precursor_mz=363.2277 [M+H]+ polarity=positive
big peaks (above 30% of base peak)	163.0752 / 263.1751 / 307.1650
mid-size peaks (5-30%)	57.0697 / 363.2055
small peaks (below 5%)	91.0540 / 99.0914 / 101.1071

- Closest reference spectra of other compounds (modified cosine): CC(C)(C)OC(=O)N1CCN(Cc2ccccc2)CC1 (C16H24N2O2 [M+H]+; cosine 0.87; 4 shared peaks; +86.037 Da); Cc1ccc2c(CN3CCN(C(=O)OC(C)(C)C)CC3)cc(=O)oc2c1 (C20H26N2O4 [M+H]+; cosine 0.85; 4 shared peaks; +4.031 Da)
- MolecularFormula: C20H30N2O4
- Notable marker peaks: 57.0697 = butyl cation
- Which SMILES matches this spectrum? COC(=O)Cc1ccc(CN2CCN(C(=O)OC(C)(C)C)C(C)C2)cc1
- MS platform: Orbitrap ID-X
- CE: 20% (normalized)
